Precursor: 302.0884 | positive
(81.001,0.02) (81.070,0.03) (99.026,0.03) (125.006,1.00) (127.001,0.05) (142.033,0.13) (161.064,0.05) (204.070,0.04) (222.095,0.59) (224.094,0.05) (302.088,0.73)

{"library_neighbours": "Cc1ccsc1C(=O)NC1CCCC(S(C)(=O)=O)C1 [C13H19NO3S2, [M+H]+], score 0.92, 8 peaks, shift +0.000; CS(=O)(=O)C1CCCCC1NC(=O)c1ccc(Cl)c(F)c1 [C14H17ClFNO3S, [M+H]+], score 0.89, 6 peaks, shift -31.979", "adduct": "[M+H]+", "neutral_mass": "301.0806", "formula": "C13H19NO3S2", "groups": "amide, sulfone, thiophene", "smiles": "c1cc(C)sc1C(=O)NC1CCCC(S(C)(=O)=O)C1", "instrument": "Bruker timsTOF Pro 2", "collision_energy": "20 eV", "ccs": "165.1"}
